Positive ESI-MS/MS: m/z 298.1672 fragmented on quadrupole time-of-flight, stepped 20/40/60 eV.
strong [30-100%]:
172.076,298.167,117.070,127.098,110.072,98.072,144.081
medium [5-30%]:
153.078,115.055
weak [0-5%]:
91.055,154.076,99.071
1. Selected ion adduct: [M+H]+
2. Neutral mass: 297.1590
3. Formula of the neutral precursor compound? C16H19N5O
4. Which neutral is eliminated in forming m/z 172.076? C5H10N4
5. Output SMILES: Cc1ccc2[nH]c(C(=O)NCc3nnc(C)n3C)cc2c1C
6. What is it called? N-[(4,5-dimethyl-4H-1,2,4-triazol-3-yl)methyl]-4,5-dimethyl-1H-indole-2-carboxamide
